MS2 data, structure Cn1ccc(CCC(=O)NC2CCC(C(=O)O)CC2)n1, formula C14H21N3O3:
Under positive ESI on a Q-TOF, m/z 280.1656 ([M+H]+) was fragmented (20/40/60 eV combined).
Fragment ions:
137.0715 (999, C7H9N2O+), 95.0611 (685, C5H7N2+), 109.0764 (335, C6H9N2+), 280.1663 (215, C14H22N3O3+), 136.0873 (66, C7H10N3+), 81.0706 (51, C6H9+)
CCS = 172.3
